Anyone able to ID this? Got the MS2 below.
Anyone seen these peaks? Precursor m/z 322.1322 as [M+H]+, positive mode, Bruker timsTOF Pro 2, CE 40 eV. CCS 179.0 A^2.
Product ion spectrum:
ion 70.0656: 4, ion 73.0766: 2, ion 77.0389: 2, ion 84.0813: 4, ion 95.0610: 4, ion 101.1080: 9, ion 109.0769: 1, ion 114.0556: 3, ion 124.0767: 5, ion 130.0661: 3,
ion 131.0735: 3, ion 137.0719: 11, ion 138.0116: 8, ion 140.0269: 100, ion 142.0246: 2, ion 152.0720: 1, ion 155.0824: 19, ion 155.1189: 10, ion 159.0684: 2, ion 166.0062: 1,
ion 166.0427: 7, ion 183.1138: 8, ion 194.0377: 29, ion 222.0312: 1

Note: [M+H]+ assumed; M = 322.1322 - 1.0073 = 321.1249 Da.
Mass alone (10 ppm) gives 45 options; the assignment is C16H20ClN3O2, error +1.6 ppm, RDBE 8.
Identify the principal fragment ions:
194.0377 C10H9ClNO+, loss of C6H12N2O
155.1189 C8H15N2O+, loss of C8H6ClNO
155.0824 C7H11N2O2+, loss of C9H10ClN
140.0269 C7H7ClN+, loss of C9H14N2O2
101.1080 C5H13N2+, loss of C11H8ClNO2
So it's CN(C(=O)C1CC(=O)N(c2ccccc2Cl)C1)C1CCNC1, which fits C16H20ClN3O2.
